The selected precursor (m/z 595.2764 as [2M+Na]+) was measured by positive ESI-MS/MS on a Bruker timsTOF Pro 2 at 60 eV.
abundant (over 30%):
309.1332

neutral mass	286.1430
formula	C15H18N4O2
